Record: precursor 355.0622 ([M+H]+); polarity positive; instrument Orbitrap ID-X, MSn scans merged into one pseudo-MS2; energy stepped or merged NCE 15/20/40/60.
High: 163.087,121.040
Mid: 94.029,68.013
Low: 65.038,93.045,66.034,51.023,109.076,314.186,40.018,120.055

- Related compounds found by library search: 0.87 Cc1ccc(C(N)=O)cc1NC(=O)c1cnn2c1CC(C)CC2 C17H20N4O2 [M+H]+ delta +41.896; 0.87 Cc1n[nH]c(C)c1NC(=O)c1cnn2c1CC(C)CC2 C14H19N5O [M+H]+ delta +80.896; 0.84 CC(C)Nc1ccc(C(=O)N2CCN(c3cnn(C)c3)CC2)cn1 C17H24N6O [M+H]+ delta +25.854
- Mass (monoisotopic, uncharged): 354.0553
- Formula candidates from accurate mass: C14H15ClN4O3S (-1.2 ppm), C15H7F5N4O (+2.6 ppm), C11H15FN2O8S (+4.5 ppm); 76 CHNOPSFCl formulas within 5 ppm
- Elemental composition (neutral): C14H15ClN4O3S
- Which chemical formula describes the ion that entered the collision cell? C14H16ClN4O3S+
- Compound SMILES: CC1CCn2ncc(C(=O)NS(=O)(=O)c3ccc(Cl)cn3)c2C1
